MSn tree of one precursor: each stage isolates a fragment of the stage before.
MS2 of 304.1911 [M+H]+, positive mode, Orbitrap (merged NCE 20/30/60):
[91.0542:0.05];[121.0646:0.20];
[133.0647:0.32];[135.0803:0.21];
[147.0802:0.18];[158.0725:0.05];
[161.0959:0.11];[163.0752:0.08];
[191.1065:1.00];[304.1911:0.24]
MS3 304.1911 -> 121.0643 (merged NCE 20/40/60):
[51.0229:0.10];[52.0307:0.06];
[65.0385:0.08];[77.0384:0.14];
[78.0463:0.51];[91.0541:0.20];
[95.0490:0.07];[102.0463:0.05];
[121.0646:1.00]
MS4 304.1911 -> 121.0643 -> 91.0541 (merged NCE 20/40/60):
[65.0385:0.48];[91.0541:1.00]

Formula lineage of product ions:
C18H26NO3+ -(C10H17NO2)-> C8H9O+ -(CH2O)-> C7H7+
formula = C18H25NO3
smiles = COc1ccc(C2(C(=O)N3CCCCC3)CCOCC2)cc1
